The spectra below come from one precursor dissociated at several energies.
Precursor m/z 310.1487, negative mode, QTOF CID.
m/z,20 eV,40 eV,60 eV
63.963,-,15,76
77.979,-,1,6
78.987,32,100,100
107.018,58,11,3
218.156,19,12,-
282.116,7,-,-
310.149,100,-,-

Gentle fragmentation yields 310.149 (C16H24NO3S-) as the main ion, while stronger fragmentation makes 78.987 (CH3O2S-) the main ion.
- Adduct: [M-H]-
- Major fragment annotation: 218.156 C14H20NO-, 107.018 C3H7O2S-, 78.987 CH3O2S-, 63.963 O2S-
- State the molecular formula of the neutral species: C16H25NO3S
- Putative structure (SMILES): CCS(=O)(=O)CC(=O)NCCCc1ccc(C(C)C)cc1
- Putative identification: 2-(ethanesulfonyl)-N-{3-[4-(propan-2-yl)phenyl]propyl}acetamide
